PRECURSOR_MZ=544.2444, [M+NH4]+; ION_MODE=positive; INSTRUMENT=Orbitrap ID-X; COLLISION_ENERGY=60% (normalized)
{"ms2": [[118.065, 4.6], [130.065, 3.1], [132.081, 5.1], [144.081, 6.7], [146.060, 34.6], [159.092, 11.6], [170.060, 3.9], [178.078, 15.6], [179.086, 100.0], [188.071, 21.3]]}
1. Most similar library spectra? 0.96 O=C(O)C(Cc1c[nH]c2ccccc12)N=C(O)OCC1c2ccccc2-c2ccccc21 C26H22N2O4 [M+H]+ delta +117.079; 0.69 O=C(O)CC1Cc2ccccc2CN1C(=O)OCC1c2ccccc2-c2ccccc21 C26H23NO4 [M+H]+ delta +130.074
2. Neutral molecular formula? C31H30N2O6
3. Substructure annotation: carboxylic acid; carbamate; benzene ring; indole
4. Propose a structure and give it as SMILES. c1c(CC(NC(=O)OCC2c3ccccc3-c3ccccc32)C(=O)O)c2ccccc2n1C(=O)OC(C)(C)C
5. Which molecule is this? Fmoc-D-Trp(Boc)-OH
